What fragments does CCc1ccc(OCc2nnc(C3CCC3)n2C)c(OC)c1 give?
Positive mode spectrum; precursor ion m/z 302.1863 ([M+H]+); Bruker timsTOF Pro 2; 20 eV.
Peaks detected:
m/z	Rel. Int.
122.0714	4
136.0870	3
150.1030	34
151.1107	81
270.1605	4
271.1666	2
274.1554	10
302.1870	100
Ion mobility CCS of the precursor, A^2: 176.7
